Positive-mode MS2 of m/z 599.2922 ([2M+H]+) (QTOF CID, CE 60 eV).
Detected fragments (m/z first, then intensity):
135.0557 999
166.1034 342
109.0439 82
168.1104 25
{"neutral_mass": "299.1434", "precursor_ion": "C34H37F2N6O2+", "fragments": "135.0557 C7H7N2O+; 109.0439 C7H6F+", "diagnostic_ions": "109.0439 = fluorobenzyl", "formula": "C17H18FN3O", "rdbe": "10", "groups": "amide; benzene ring; pyrazole; aryl fluoride", "smiles": "O=C(NC1(Cc2ccc(F)cc2)CC1)c1n[nH]c2c1CCC2", "name": "N-{1-[(4-fluorophenyl)methyl]cyclopropyl}-1H,4H,5H,6H-cyclopenta[c]pyrazole-3-carboxamide"}
